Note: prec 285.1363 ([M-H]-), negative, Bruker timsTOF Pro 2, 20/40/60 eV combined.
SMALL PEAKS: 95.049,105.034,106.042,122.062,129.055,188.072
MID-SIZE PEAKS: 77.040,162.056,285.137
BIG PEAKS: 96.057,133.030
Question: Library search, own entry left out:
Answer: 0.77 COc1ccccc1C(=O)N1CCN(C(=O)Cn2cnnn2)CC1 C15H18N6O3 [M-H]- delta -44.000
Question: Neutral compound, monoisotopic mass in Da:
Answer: 286.1430
Question: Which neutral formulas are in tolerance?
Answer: C7H20ClFN8O (+1.1 ppm), C15H18N4O2 (+2.1 ppm), C14H23ClN2O2 (-4.3 ppm), C7H23ClN8S (-6.7 ppm), C9H23ClN4O4 (+9.8 ppm); 23 CHNOPSFCl formulas within 10 ppm
Question: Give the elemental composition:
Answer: C15H18N4O2
Question: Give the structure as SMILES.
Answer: Cc1nc(C)n(C2CN(C(=O)Cc3ccccc3O)C2)n1
Question: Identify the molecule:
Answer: 1-[3-(3,5-dimethyl-1H-1,2,4-triazol-1-yl)azetidin-1-yl]-2-(2-hydroxyphenyl)ethan-1-one
